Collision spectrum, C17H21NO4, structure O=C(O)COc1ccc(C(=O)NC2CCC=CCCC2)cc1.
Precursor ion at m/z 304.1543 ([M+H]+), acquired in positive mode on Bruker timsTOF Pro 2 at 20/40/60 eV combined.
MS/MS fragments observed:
s above 30% of base peak	304.155 196.061 179.035 121.029
m 5-30%	109.102 107.050 77.040
w below 5%	150.056 93.034 81.071 79.055
